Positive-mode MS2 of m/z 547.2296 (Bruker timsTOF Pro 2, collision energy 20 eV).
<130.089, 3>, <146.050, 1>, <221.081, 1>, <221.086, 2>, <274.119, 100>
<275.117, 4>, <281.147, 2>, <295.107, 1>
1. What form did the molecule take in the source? [2M+H]+
2. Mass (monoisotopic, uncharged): 273.1113
3. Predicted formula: C14H15N3O3
4. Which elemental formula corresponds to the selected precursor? C28H31N6O6+
5. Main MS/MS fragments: 274.119 C14H16N3O3+
6. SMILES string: O=C(O)C1CCCN(C(=O)c2c[nH]c3ncccc23)C1
